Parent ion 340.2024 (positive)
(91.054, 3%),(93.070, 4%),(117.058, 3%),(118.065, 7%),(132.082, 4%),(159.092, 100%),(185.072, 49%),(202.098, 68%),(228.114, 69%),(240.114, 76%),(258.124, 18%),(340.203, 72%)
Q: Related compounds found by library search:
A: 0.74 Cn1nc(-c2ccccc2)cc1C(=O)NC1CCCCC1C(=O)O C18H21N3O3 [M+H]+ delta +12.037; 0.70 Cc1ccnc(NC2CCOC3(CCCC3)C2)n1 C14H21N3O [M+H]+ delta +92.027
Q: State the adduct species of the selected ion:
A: [M+H]+
Q: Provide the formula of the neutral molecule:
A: C20H25N3O2
Q: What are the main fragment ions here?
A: 240.114 C14H14N3O+; 228.114 C13H14N3O+; 202.098 C11H12N3O+; 185.072 C11H9N2O+; 159.092 C10H11N2+
Q: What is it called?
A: 1-methyl-N-{6-oxaspiro[4.5]decan-9-yl}-3-phenyl-1H-pyrazole-5-carboxamide
Q: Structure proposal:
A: c1cccc(-c2cc(C(=O)NC3CCOC4(CCCC4)C3)n(C)n2)c1
Q: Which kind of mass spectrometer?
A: Bruker timsTOF Pro 2
Q: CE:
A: 40 eV
Q: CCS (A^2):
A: 195.5
